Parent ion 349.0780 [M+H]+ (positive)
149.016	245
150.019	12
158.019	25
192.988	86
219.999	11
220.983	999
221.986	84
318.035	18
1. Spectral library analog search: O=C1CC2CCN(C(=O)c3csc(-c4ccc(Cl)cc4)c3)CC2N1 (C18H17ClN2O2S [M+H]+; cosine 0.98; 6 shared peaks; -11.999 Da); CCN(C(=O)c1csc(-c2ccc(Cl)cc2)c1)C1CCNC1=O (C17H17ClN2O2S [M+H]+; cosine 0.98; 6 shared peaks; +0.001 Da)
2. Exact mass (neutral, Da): 348.0699
3. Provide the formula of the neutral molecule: C17H17ClN2O2S
4. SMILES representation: CN1CC(NC(=O)c2csc(-c3ccc(Cl)cc3)c2)CCC1=O
5. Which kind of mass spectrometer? Bruker timsTOF Pro 2
6. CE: 40 eV
7. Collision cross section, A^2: 190.5
